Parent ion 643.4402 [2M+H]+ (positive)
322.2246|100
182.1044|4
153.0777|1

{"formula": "C16H27N5O2", "precursor_ion": "C32H55N10O4+", "rdbe": "6", "smiles": "CCCCC(CC)CC(=O)NCc1nnc2n1CCN(C)C2=O", "instrument": "Bruker timsTOF Pro 2", "collision_energy": "stepped 20/40/60 eV", "ccs": "257.8"}
